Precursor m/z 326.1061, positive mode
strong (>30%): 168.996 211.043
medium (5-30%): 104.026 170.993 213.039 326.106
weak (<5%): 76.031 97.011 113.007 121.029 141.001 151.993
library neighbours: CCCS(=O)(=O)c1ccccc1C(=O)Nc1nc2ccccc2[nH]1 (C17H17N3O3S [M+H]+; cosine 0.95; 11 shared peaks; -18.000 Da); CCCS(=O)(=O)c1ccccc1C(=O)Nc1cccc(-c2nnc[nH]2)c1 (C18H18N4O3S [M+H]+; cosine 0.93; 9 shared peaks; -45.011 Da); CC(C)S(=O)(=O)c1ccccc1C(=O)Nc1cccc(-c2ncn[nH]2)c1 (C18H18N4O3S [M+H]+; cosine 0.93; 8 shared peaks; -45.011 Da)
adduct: [M+H]+
neutral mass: 325.0984
formula: C15H19NO5S
precursor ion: C15H20NO5S+
fragments: 211.043 C10H11O3S+; 168.996 C7H5O3S+; 104.026 C7H4O+
smiles: CCCS(=O)(=O)c1ccccc1C(=O)N1CCC(C(=O)O)C1
instrument: Bruker timsTOF Pro 2
collision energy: stepped 20/40/60 eV
ccs: 168.6
